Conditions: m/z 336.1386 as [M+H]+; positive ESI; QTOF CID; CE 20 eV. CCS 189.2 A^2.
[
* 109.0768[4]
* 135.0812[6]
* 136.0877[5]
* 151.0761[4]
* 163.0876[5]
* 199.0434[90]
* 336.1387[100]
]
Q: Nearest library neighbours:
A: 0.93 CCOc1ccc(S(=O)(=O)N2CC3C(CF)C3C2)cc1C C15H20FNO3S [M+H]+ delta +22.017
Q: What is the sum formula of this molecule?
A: C16H21N3O3S
Q: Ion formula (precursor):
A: C16H22N3O3S+
Q: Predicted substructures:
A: sulfonamide, benzene ring, pyrazole
Q: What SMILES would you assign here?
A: CCOc1ccc(S(=O)(=O)N2Cc3c[nH]nc3C(C)C2)cc1C
